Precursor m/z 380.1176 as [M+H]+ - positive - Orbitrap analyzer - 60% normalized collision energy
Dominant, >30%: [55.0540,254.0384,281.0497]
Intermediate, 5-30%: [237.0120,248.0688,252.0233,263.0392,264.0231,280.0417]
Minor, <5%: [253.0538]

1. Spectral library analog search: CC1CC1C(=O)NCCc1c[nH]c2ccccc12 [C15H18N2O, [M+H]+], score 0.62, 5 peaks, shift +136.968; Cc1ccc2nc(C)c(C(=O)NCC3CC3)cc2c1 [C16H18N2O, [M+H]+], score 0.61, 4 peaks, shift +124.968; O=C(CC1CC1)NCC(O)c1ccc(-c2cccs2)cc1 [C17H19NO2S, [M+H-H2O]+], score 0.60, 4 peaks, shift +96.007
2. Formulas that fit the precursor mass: C19H17N5O2S (+0.1 ppm), C11H25Cl2FN5O2P (-1.0 ppm), C11H21N7O4S2 (+1.8 ppm), C10H23ClFN5O5S (+2.8 ppm); 58 CHNOPSFCl formulas within 5 ppm
3. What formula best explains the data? C19H17N5O2S
4. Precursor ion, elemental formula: C19H18N5O2S+
5. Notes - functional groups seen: amide, nitrile, thioether, benzene ring, pyridine
6. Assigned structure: c1cc(-c2c(C#N)c(N)nc(SCC(N)=O)c2C#N)ccc1OCC1CC1
7. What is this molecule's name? BAY 60-6583
